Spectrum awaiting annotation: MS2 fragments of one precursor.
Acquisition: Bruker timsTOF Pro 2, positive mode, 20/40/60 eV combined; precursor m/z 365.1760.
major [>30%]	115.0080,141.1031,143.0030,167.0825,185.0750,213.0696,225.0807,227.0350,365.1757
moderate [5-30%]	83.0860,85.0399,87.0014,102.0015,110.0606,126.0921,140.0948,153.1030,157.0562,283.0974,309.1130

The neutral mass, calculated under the [M+H]+ assumption, is 365.1760 - 1.0073 = 364.1687 Da.
formula_candidates=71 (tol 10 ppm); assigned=C16H24N6O2S; error=+1.6 ppm; rdbe=8
Sub-formulas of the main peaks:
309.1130 C12H17N6O2S+, loss of butene (C4H8)
283.0974 C10H15N6O2S+, loss of C6H10
225.0807 C9H13N4OS+, loss of C7H12N2O
213.0696 C9H13N2O2S+, loss of C7H12N4
185.0750 C8H13N2OS+, loss of C8H12N4O
167.0825 C8H11N2O2+, loss of C8H14N4S
143.0030 C3H3N4OS+, loss of C13H22N2O
141.1031 C7H13N2O+, loss of C9H12N4OS
115.0080 C2H3N4S+, loss of C14H22N2O2
Compound: N-(3-tert-butyl-1,2-oxazol-5-yl)-2-[(1-cyclohexyl-1H-1,2,3,4-tetrazol-5-yl)sulfanyl]acetamide. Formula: C16H24N6O2S. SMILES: n1nnn(C2CCCCC2)c1SCC(=O)Nc1cc(C(C)(C)C)no1.
